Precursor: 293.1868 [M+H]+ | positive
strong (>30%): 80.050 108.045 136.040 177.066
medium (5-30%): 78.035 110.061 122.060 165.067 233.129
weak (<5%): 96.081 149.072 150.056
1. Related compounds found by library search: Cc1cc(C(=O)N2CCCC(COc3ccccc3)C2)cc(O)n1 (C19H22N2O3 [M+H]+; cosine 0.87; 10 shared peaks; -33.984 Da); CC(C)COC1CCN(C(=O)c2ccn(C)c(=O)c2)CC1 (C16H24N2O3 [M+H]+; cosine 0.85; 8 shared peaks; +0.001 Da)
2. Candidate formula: C16H24N2O3
3. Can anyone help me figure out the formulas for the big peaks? 177.066 C9H9N2O2+; 165.067 C8H9N2O2+; 136.040 C7H6NO2+; 122.060 C7H8NO+; 110.061 C6H8NO+; 108.045 C6H6NO+; 80.050 C5H6N+; 78.035 C5H4N+
4. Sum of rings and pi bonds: 6
5. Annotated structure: CCCOC1CCCN(C(=O)c2ccn(C)c(=O)c2)CC1
6. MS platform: Bruker timsTOF Pro 2
7. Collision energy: 40 eV
8. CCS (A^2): 171.4
